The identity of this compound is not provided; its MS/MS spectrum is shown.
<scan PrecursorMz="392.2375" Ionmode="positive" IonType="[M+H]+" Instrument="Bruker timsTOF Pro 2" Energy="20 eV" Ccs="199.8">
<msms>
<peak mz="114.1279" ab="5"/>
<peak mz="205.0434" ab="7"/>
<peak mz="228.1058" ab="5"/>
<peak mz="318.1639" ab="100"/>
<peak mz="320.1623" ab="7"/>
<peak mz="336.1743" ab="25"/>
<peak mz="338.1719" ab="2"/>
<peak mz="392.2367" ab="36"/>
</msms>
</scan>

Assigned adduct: [M+H]+. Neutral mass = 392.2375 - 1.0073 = 391.2302 Da.
Within 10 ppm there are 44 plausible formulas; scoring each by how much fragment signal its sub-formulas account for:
C21H33N3O2S +2.2 ppm, 94%
C13H29N9O5 +2.7 ppm, 94%
C17H33N3O7 -4.2 ppm, 94%
Coverage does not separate C21H33N3O2S from C13H29N9O5; the formula is C21H33N3O2S (+2.2 ppm, RDBE 7).
Formulas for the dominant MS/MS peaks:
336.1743 C17H26N3O2S+, loss of butene (C4H8)
318.1639 C17H24N3OS+, loss of C4H10O
228.1058 C11H18NO2S+, loss of C10H16N2
205.0434 C10H9N2OS+, loss of C11H25NO
114.1279 C7H16N+, loss of C14H18N2O2S
Matched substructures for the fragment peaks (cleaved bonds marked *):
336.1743 *Nc1ccccc1NC(=O)CSCC(=O)N(C)C1CCCCC1
228.1058 *C(=O)CSCC(=O)N(C)C1CCCCC1
114.1279 *N(C)C1CCCCC1
The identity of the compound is CN(C(=O)CSCC(=O)Nc1ccccc1NC(C)(C)C)C1CCCCC1, formula C21H33N3O2S.
